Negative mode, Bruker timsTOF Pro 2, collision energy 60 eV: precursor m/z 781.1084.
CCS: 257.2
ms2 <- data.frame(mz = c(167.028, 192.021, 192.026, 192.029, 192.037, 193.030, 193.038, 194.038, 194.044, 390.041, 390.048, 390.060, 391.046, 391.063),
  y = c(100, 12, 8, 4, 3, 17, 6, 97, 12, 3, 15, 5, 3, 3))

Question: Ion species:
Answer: [2M-H]-
Question: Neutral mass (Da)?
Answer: 391.0573
Question: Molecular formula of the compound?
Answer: C16H14FN5O2S2
Question: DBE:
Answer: 12
Question: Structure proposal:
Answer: Cc1nc(SCc2nnc(C(=O)Nc3ccc(F)cc3)s2)nc(O)c1C
